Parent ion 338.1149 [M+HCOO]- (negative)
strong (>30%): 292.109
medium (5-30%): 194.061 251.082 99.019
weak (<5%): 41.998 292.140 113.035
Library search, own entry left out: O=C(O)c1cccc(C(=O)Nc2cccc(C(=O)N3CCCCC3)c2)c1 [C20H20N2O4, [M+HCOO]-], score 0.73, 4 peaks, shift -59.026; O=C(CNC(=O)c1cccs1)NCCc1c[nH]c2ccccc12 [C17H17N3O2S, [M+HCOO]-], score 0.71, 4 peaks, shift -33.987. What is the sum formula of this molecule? C14H16FN3O3. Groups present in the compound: alcohol; urea; benzene ring; aryl fluoride. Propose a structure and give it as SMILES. Cc1nocc1NC(=O)NCC(C)(O)c1ccc(F)cc1. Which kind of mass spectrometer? Orbitrap ID-X. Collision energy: NCE 15.
